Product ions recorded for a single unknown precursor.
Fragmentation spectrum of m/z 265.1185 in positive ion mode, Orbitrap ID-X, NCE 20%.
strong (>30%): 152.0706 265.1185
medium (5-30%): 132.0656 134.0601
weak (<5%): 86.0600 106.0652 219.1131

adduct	[M+H]+
neutral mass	264.1110
precursor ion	C13H17N2O4+
fragments	219.1131 C12H15N2O2+; 152.0706 C8H10NO2+; 134.0601 C8H8NO+; 132.0656 C5H10NO3+; 106.0652 C7H8N+; 86.0600 C4H8NO+
neutral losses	CH2O2 (formic acid (or H2O + CO)) to 219.1131
formula	C13H16N2O4
rdbe	7
groups	carboxylic acid, amide, pyridine, morpholine
smiles	O=C(O)C1COCCN1C(=O)CCc1cccnc1
